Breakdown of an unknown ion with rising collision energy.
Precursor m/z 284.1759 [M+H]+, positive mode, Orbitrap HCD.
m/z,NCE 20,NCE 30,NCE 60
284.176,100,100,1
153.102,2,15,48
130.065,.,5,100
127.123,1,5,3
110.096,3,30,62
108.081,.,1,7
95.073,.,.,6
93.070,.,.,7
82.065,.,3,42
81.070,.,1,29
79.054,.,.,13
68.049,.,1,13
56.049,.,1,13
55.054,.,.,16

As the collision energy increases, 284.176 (C17H22N3O+) gives way to 130.065 (C9H8N+) as the dominant ion.
1. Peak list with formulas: 153.102 C8H13N2O+; 130.065 C9H8N+; 110.096 C7H12N+; 82.065 C5H8N+; 81.070 C6H9+; 79.054 C6H7+; 68.049 C4H6N+; 56.049 C3H6N+
2. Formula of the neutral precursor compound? C17H21N3O
3. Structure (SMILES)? O=C(Cc1c[nH]c2ccccc12)NC1CN2CCC1CC2
